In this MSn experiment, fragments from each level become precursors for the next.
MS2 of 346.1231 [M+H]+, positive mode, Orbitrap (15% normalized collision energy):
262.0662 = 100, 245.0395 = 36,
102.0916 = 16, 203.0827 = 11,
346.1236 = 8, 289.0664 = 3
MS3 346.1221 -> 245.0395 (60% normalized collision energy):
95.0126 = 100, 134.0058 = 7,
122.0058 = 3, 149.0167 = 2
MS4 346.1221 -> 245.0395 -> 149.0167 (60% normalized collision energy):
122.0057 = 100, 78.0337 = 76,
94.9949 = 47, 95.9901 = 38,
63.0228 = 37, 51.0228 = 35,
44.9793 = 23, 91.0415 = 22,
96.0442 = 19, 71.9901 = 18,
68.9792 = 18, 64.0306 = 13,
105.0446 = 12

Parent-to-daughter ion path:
C17H20N3O3S+ -(C5H11NO)-> C12H9N2O2S+ -(C5H4O2)-> C7H5N2S+
Question: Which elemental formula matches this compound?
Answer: C17H19N3O3S
Question: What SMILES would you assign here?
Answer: CCCCC(=O)NC(=S)Nc1cccc(NC(=O)c2ccco2)c1
